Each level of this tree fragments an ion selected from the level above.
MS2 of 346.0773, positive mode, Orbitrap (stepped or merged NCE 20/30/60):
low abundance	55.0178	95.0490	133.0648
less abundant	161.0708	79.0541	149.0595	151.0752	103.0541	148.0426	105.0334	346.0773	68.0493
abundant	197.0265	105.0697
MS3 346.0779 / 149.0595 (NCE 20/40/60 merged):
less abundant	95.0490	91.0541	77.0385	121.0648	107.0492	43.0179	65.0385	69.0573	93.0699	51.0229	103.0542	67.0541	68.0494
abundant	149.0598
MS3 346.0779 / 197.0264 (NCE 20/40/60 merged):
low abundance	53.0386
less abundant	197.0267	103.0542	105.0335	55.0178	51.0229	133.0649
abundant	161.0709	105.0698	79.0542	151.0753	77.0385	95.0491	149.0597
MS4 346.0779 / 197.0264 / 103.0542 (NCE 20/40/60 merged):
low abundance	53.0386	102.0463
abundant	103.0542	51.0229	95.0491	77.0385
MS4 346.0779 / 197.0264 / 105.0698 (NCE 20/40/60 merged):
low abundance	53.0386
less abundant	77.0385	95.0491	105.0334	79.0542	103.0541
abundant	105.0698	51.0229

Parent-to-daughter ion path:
C14H20NO5S2+, minus C5H11NO2S gives C9H9O3S+, minus CH2O3S gives C8H7+
C14H20NO5S2+, minus C5H11NO2S gives C9H9O3S+, minus CO3S gives C8H9+
1. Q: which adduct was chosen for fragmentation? [M+H]+
2. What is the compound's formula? C14H19NO5S2
3. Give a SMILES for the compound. CS(=O)(=O)C1CCN(S(=O)(=O)c2ccc3c(c2)CCCO3)C1
